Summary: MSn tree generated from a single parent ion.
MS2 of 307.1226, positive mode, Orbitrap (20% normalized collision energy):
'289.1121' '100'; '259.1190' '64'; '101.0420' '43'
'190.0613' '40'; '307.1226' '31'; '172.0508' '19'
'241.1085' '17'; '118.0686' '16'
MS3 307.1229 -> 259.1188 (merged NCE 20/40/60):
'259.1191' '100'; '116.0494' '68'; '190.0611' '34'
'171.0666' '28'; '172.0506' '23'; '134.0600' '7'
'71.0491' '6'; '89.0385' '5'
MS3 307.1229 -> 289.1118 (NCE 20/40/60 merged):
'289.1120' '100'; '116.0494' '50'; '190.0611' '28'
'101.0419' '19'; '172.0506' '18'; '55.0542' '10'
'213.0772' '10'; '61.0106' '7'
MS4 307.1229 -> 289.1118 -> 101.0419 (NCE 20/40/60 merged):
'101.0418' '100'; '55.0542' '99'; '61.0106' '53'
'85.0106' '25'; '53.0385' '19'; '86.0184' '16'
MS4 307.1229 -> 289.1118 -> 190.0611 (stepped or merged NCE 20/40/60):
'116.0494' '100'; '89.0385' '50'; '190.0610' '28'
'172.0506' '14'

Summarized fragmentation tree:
C14H19N4O2S+ -(CH4S)-> C13H15N4O2+
C14H19N4O2S+ -(H2O)-> C14H17N4OS+ -(C9H8N4O)-> C5H9S+
ADDUCT: [M+H]+
FORMULA: C14H18N4O2S
SMILES: CSCCC(CO)NC(=O)c1cc(-c2ccccn2)n[nH]1
NAME: N-)1-hydroxy-4-(methylsulfanyl)butan-2-yl(-3-(pyridin-2-yl)-1H-pyrazole-5-carboxamide
